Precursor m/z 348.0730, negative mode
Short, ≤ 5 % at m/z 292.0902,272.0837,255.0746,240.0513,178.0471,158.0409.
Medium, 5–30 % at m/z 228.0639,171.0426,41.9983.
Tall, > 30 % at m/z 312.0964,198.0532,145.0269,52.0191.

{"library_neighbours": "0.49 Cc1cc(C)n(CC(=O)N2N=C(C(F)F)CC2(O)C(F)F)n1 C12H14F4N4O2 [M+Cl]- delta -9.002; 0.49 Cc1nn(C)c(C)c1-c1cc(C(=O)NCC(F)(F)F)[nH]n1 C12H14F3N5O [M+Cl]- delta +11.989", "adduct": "[M+Cl]-", "candidate_formulas": "C12H11N9O2 (+0.1 ppm), C14H14F3N3O2 (-0.7 ppm), C9H17F6N3S (-3.6 ppm); 25 CHNOPSFCl formulas within 5 ppm", "formula": "C14H14F3N3O2", "neutral_losses": "ClH (hydrogen chloride) to 312.0964", "diagnostic_ions": "41.9983 = cyanate", "rdbe": "8", "smiles": "Cn1c(NCc2cccc(C(F)(F)F)c2)cc(=O)n(C)c1=O", "instrument": "Orbitrap ID-X, MSn scans merged into one pseudo-MS2", "collision_energy": "NCE 15/20/40/60 merged"}
